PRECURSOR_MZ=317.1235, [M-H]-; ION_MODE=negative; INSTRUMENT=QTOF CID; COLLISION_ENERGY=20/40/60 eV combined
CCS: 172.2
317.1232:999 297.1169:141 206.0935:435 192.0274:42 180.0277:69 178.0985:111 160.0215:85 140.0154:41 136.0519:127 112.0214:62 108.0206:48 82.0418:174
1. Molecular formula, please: C13H17F3N4O2
2. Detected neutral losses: FH (hydrogen fluoride) to 297.1169
3. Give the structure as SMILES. CC(C)n1nccc1NC(=O)C1CC(=O)N(CC(F)(F)F)C1
